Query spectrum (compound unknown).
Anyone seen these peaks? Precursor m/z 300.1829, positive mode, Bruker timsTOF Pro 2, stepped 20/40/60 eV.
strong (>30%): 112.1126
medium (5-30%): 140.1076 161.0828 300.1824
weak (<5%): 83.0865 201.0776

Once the [M+H]+ adduct is accounted for, M = 300.1829 - 1.0073 = 299.1756 Da.
Candidates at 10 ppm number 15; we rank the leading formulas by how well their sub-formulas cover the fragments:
C14H26N3O2P -2.1 ppm, 100%
C15H26ClN3O -2.7 ppm, 100%
C16H21N5O +3.4 ppm, 100%
C15H25NO5 +7.9 ppm, 100%
Fragment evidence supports C16H21N5O and C15H25NO5 equally; accepted formula C16H21N5O at +3.4 ppm with RDBE 9.
Interpretation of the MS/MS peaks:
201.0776 C10H9N4O+, loss of C6H13N
161.0828 C8H9N4+, loss of C8H13NO
140.1076 C8H14NO+, loss of C8H8N4
112.1126 C7H14N+, loss of C9H8N4O
83.0865 C6H11+, loss of C10H11N5O
Structural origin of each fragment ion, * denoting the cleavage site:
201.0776 *CC(=O)Nc1c[nH]nc1-c1ccccn1
161.0828 *Nc1c[nH]nc1-c1ccccn1
140.1076 *C(=O)CN1C(C)CCC1C
112.1126 *CN1C(C)CCC1C
Our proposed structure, CC1CCC(C)N1CC(=O)Nc1c[nH]nc1-c1ccccn1, matches the formula C16H21N5O.
